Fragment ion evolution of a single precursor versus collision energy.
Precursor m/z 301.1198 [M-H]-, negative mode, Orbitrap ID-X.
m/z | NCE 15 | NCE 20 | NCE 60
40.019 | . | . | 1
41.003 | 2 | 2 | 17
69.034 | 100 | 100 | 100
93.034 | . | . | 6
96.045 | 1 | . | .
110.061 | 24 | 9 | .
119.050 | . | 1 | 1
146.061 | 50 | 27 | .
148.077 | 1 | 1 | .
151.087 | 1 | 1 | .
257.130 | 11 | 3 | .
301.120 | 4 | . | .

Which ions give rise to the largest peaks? 257.130 C15H17N2O2-, 146.061 C9H8NO-, 110.061 C6H8NO-, 41.003 C2HO-
Neutral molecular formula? C16H18N2O4
Any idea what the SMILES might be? Cc1noc(C)c1CN1CCOc2ccccc2C1C(=O)O
